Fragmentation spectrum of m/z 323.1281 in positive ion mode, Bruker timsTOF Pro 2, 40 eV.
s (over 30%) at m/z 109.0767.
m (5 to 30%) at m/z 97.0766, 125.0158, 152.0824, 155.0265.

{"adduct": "[M+H]+", "formula": "C15H19ClN4O2", "groups": "methoxy, urea, benzene ring, pyrazole, aryl chloride", "smiles": "COc1cc(Cl)ccc1CNC(=O)NCc1cnn(C)c1C"}
